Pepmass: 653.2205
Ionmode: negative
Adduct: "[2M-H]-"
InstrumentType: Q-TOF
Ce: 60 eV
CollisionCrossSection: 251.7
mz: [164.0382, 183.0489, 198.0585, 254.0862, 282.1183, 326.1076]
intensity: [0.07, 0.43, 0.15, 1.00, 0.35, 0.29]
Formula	C15H21NO5S
Smiles	CC(C)c1ccc(C(=O)O)cc1S(=O)(=O)N1CCC(O)C1C
Name	rac-3-{[(2R,3R)-3-hydroxy-2-methylpyrrolidin-1-yl]sulfonyl}-4-(propan-2-yl)benzoic acid
